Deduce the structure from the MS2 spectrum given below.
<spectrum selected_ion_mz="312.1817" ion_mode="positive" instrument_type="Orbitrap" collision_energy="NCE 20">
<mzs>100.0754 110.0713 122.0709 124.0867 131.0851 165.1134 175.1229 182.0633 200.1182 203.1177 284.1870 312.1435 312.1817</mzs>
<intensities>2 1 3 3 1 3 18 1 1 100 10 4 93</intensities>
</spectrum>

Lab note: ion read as [M+H]+, so M = 312.1817 - 1.0073 = 311.1744 Da.
10 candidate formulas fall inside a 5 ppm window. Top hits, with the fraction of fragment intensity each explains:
C13H26FNO6 0.0 ppm, 8%
C17H21N5O -0.6 ppm, 99%
C9H25N7O3S +1.5 ppm, 9%
C9H23ClFN9 -1.5 ppm, 83%
C14H22FN5O2 -4.3 ppm, 98%
Fragment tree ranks C17H21N5O first (-0.6 ppm, RDBE 10).
Annotated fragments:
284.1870 C16H22N5+, loss of carbon monoxide (CO)
203.1177 C12H15N2O+, loss of C5H7N3
175.1229 C11H15N2+, loss of C6H7N3O
The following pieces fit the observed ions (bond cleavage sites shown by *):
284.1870 *CN(CCN(*)Cc1ccccc1)Cc1nnc2n1CCC2
203.1177 *CN1CCN(Cc2ccccc2)C(=O)C1
Compound: O=C1CN(Cc2nnc3n2CCC3)CCN1Cc1ccccc1; Formula: C17H21N5O
